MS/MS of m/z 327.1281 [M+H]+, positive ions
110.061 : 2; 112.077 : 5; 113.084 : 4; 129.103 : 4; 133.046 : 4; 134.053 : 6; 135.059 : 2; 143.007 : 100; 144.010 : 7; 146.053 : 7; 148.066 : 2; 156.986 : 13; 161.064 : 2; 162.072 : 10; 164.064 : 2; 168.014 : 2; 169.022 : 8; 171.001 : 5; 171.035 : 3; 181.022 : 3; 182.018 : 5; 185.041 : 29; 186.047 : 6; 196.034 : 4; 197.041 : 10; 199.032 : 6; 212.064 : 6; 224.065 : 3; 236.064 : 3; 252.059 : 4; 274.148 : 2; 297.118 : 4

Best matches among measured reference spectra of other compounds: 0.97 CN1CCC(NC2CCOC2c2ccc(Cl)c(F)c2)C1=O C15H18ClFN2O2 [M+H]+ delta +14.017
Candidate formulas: C14H25ClFO3P (-1.7 ppm), C16H20ClFN2O2 (+3.3 ppm), C14H28ClO2PS (-8.6 ppm); 54 CHNOPSFCl formulas within 10 ppm
Which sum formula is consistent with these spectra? C16H20ClFN2O2
Key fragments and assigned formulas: 162.072 C10H9FN+; 156.986 C7H3ClFO+; 143.007 C7H5ClF+
Functional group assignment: lactam; secondary amine; benzene ring; aryl fluoride; aryl chloride
Structure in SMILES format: CCN1CCC(NC2CCOC2c2ccc(Cl)c(F)c2)C1=O
Instrument: Bruker timsTOF Pro 2
Collision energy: 40 eV
CCS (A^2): 178.4
